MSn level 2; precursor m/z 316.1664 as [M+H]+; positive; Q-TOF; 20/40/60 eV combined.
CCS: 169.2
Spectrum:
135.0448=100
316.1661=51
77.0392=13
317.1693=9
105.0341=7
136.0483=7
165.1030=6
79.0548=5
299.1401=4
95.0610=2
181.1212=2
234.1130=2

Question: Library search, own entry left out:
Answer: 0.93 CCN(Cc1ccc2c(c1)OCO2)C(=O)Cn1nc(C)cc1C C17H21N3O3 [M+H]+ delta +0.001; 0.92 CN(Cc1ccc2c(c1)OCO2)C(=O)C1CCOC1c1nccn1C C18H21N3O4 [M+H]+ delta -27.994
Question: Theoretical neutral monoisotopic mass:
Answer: 315.1583
Question: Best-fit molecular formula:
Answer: C17H21N3O3
Question: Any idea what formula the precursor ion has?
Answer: C17H22N3O3+
Question: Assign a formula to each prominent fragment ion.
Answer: 165.1030 C9H13N2O+; 135.0448 C8H7O2+; 105.0341 C7H5O+; 79.0548 C6H7+; 77.0392 C6H5+
Question: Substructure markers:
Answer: 77.0392 = phenyl
Question: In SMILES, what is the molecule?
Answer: Cn1cc(C2OCCCC2NCc2cccc3c2OCO3)cn1
Question: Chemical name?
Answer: (2R,3S)-N-[(1,3-dioxaindan-4-yl)methyl]-2-(1-methyl-1H-pyrazol-4-yl)oxan-3-amine
